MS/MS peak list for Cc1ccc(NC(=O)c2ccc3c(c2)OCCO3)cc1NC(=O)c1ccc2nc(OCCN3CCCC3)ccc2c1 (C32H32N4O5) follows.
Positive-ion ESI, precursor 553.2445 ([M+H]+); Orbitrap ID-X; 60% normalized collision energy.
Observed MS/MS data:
minor, 0-5%: m/z 55.0540 [C4H7+]
moderate, 5-30%: m/z 56.0493 [C3H6N+]
major, 30-100%: m/z 98.0961 [C6H12N+]
